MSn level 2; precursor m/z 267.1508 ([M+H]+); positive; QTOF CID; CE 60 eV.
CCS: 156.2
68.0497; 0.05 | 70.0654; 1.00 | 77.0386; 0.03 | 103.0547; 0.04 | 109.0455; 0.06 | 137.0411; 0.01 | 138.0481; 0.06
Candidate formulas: C14H19FN2O2 (+1.8 ppm), C9H20ClFN6 (+5.0 ppm), C13H24ClFO2 (-5.1 ppm), C7H16F2N8O (+7.6 ppm); 12 CHNOPSFCl formulas within 10 ppm
Composition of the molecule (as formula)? C14H19FN2O2
The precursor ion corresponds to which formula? C14H20FN2O2+
Main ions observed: 138.0481 C8H7FO+; 109.0455 C7H6F+; 70.0654 C4H8N+
Precursor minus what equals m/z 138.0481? C6H13N2O
Are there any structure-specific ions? 109.0455 = fluorobenzyl, 77.0386 = phenyl, 70.0654 = pyrrolinium (proline/pyrrolidine immonium)
Structure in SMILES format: COc1cc(CCNC(=O)C2CCCN2)ccc1F
